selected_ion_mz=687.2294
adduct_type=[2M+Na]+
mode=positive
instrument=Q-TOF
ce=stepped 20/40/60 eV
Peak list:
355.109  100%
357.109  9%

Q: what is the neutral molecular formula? C17H20N2O3S
Best-matching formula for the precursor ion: C34H40N4NaO6S2+
How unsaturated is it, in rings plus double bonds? 9
